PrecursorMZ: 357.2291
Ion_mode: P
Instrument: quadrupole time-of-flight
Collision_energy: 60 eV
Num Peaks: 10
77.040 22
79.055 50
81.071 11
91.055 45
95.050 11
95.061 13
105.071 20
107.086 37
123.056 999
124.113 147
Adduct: [M+H]+
Formula: C20H28N4O2
Smiles: Cc1[nH]nc(C(=O)N2CC3CCC2C(CNC(=O)C24CC(C2)C4)C3)c1C
